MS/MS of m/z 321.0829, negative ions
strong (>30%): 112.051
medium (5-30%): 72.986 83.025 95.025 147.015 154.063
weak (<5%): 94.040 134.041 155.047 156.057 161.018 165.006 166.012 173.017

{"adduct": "[M-H]-", "formula": "C14H15FN4O2S", "fragments": "95.025 C4H3N2O-; 83.025 C3H3N2O-", "smiles": "CC(=O)NCCC(=O)Nc1nnc(Cc2ccccc2F)s1", "instrument": "Bruker timsTOF Pro 2", "collision_energy": "60 eV", "ccs": "180.1"}
